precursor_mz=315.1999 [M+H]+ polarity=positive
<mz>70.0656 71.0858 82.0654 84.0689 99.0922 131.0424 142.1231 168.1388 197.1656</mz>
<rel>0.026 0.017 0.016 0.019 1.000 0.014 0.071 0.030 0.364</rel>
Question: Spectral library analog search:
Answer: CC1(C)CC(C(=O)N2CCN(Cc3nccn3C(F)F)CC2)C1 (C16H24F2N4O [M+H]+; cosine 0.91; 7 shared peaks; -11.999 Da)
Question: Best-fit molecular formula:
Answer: C15H24F2N4O
Question: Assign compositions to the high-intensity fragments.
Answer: 197.1656 C11H21N2O+, 168.1388 C10H18NO+, 142.1231 C8H16NO+, 99.0922 C5H11N2+
Question: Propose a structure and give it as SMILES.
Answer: c1(CN2CCN(C(=O)CC(C)CC)CC2)nccn1C(F)F
Question: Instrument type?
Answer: Bruker timsTOF Pro 2
Question: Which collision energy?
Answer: 40 eV
Question: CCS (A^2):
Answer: 174.5
